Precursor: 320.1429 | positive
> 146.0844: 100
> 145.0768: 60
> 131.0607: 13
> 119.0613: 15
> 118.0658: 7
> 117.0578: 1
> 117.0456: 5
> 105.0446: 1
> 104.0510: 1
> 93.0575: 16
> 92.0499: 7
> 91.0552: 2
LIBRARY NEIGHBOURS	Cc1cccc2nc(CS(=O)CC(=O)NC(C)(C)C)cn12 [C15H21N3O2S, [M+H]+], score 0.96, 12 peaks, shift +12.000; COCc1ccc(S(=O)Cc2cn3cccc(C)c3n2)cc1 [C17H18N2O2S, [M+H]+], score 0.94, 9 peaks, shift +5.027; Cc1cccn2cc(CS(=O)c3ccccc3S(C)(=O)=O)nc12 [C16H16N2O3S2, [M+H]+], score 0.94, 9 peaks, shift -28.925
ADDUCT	[M+H]+
NEUTRAL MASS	319.1354
FORMULA	C16H21N3O2S
FRAGMENTS	146.0844 C9H10N2+; 145.0768 C9H9N2+; 131.0607 C8H7N2+; 119.0613 C7H7N2+; 117.0456 C7H5N2+; 93.0575 C6H7N+; 92.0499 C6H6N+
SMILES	CCN(C(=O)CS(=O)Cc1cn2c(C)cccc2n1)C1CC1
INSTRUMENT	Bruker timsTOF Pro 2
COLLISION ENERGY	60 eV
CCS	173.0
